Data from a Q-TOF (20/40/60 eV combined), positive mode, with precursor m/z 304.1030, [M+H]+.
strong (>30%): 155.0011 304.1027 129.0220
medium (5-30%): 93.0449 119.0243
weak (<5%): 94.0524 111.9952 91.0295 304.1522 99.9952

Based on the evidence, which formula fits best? C13H16ClF2N3O. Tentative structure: CC1(NC(=O)Nc2cncc(Cl)c2)CCC(F)(F)CC1. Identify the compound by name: 1-(5-chloropyridin-3-yl)-3-(4,4-difluoro-1-methylcyclohexyl)urea.
